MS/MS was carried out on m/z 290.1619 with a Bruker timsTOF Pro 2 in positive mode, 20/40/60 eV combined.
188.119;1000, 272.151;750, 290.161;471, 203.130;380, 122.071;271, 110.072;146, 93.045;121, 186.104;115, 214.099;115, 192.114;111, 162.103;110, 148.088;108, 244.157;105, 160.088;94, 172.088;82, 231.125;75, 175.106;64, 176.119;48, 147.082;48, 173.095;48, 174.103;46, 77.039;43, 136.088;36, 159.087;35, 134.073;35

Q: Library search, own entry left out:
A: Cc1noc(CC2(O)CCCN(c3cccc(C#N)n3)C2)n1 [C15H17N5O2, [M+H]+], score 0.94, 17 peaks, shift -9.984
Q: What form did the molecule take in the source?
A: [M+H]+
Q: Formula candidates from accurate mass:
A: C9H22F3N5S (-0.6 ppm), C14H19N5O2 (+2.6 ppm), C14H27NOS2 (+4.2 ppm), C13H23NO6 (+7.2 ppm), C9H17F2N9 (-9.9 ppm); 13 CHNOPSFCl formulas within 10 ppm
Q: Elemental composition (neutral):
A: C14H19N5O2
Q: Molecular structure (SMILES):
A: Cc1cnc(N2CCCC(O)(Cc3nc(C)no3)C2)nc1
